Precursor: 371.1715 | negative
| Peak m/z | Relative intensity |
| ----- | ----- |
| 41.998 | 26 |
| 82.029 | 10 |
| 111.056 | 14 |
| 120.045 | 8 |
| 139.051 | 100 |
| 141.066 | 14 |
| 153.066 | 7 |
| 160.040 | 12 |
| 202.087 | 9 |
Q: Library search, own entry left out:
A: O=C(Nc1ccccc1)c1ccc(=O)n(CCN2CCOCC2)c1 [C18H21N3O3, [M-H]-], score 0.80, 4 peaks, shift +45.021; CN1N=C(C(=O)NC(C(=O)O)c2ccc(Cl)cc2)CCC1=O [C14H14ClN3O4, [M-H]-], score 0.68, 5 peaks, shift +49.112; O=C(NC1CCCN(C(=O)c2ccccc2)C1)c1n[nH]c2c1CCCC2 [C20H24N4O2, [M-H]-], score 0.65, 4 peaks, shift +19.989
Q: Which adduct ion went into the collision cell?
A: [M-H]-
Q: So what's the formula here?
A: C19H24N4O4
Q: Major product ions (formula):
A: 141.066 C6H9N2O2-, 139.051 C6H7N2O2-, 41.998 CNO-
Q: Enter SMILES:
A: CC(C)C(NC(=O)c1ccccc1)C(=O)NCc1cc(=O)n(C)c(=O)n1C
Q: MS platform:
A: Orbitrap ID-X
Q: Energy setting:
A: NCE 45%
